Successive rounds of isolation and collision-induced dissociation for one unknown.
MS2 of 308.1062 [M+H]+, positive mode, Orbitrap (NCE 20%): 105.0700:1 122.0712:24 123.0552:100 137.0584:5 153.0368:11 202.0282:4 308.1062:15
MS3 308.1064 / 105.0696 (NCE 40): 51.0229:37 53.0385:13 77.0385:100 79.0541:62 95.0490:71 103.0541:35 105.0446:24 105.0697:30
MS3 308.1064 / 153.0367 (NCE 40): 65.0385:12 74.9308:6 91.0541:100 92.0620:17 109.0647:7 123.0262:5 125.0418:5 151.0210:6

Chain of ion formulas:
C14H18N3O3S+, minus C6H9N3O3S gives C8H9+
C14H18N3O3S+, minus C6H9N3O2 gives C8H9OS+
Q: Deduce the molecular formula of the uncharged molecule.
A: C14H17N3O3S
Q: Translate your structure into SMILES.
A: Cc1ccc(C)c(S(=O)(=O)NCCn2ncccc2=O)c1
